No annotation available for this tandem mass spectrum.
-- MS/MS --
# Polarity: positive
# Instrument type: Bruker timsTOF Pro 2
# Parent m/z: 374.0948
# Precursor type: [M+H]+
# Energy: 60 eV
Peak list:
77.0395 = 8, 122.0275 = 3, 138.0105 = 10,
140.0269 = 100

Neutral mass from [M+H]+: 374.0948 - 1.0073 = 373.0875 Da.
Accurate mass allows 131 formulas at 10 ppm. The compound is C15H20ClN3O4S (+3.3 ppm, 7 rings plus double bonds).
Major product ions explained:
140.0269 C7H7ClN+, loss of C8H14N2O4S
138.0105 C7H5ClN+, loss of C8H16N2O4S
122.0275 C3H8NO2S+, loss of C12H13ClN2O2
77.0395 C6H5+, loss of C9H16ClN3O4S; phenyl
These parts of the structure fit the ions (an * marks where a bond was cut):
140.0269 *CN(*)c1ccccc1Cl
138.0105 *CN(*)c1ccccc1Cl
122.0275 *C(C)NS(C)(=O)=O
77.0395 *c1ccccc1*
Final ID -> CC(NS(C)(=O)=O)C(=O)N(C)C1CCN(c2ccccc2Cl)C1=O | C15H20ClN3O4S
